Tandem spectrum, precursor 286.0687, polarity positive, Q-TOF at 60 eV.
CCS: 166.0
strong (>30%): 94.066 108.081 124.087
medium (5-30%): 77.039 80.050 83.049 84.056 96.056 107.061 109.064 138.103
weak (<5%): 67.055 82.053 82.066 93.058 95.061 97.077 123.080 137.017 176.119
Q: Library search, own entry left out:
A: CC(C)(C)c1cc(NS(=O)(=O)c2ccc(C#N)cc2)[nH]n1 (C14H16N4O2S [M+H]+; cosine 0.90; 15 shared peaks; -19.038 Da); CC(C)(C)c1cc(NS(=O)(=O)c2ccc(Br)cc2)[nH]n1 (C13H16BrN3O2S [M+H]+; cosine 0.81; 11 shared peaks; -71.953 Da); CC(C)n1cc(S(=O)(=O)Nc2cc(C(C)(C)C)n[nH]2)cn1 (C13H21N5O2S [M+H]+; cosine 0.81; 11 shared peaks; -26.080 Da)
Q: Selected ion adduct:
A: [M+H]+
Q: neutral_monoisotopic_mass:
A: 285.0606
Q: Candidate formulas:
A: C11H15N3O2S2 (+3.0 ppm), C13H16ClNO2S (+8.4 ppm), C19H8FNO (+8.5 ppm); 40 CHNOPSFCl formulas within 10 ppm
Q: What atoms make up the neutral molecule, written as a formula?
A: C11H15N3O2S2
Q: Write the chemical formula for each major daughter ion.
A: 138.103 C7H12N3+, 124.087 C6H10N3+, 108.081 C7H10N+, 94.066 C6H8N+, 84.056 C3H6N3+
Q: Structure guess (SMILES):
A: c1(S(=O)(=O)Nc2cc(C(C)(C)C)n[nH]2)cccs1
